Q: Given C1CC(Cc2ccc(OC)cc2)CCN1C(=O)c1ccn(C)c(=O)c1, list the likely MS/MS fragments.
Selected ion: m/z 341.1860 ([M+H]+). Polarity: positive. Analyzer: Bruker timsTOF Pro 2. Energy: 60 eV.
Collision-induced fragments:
mz_values: [78.034,80.050,82.066,91.055,107.050,108.045,109.053,110.060,121.065,136.040,138.056]
intensity_values: [8,26,4,4,8,15,100,35,28,14,4]
ion: ["C5H4N+","C5H6N+","C5H8N+","C7H7+","C7H7O+","C6H6NO+","C6H7NO+","C6H8NO+","C8H9O+","C7H6NO2+","C7H8NO2+"]
